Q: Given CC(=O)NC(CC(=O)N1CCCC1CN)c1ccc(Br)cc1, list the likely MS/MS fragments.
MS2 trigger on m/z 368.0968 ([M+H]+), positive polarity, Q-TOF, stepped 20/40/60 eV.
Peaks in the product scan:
BEGIN PEAKS
- 84.0814;190 <C5H10N+>
- 101.1076;48 <C5H13N2+>
- 102.0468;89
- 127.0872;132 <C6H11N2O+>
- 180.9655;140 <C8H6Br+>
- 183.9763;358 <C7H7BrN+>
- 208.9604;388 <C9H6BrO+>
- 225.9869;63 <C9H9BrNO+>
- 291.0498;55 <C14H16BrN2+>
- 292.0347;262 <C14H15BrNO+>
- 309.0608;279 <C14H18BrN2O+>
- 368.0971;999 <C16H23BrN3O2+>
END PEAKS
